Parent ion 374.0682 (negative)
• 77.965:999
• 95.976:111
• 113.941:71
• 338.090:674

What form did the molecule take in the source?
[M+Cl]-
Which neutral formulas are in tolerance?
C12H21NO8S (0.0 ppm), C15H18ClN3O4 (+0.6 ppm), C14H18N3O5P (+1.2 ppm), C9H19F2NO10 (+3.2 ppm), C10H18ClF4N3O3 (+4.5 ppm); 37 CHNOPSFCl formulas within 5 ppm
What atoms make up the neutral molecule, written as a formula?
C12H21NO8S
Determine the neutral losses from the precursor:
ClH (hydrogen chloride) to 338.090
Predicted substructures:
sulfonamide
Deduced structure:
CC1(C)OC2COC3(COS(N)(=O)=O)OC(C)(C)OC3C2O1
What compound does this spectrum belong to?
topiramate
Instrument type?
Orbitrap ID-X
Collision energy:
merged NCE 15/20/60
